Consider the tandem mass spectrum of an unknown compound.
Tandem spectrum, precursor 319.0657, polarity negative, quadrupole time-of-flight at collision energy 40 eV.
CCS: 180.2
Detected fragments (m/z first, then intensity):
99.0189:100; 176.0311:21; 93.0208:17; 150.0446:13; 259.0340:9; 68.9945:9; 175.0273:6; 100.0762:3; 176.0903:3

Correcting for [M-H]-, the parent compound comes out at 319.0657 + 1.0073 = 320.0730 Da.
Formula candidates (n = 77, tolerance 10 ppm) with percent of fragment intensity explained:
C11H11F3N4O4 -0.8 ppm, 99%
C9H22ClN2O4PS +1.0 ppm, 99%
C12H15F2N2O4P -2.4 ppm, 95%
C14H10F2N4O3 +2.7 ppm, 94%
C14H13FN4O2S -4.2 ppm, 94%
Result: C11H11F3N4O4 (-0.8 ppm, RDBE 7). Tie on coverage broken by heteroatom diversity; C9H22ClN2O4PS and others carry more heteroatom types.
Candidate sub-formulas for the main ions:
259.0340 C10H6F3N2O3-, loss of CH4N2O
99.0189 C3H3N2O2-, loss of C8H7F3N2O2
68.9945 CF3-, loss of C10H10N4O4
Cleaved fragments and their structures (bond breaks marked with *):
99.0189 *C(C(N)=O)C(N)=O
68.9945 *C(F)(F)F
With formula C11H11F3N4O4, the structure that explains the spectrum is NC(=O)C(NC(=O)c1ccc(OCC(F)(F)F)nc1)C(N)=O.
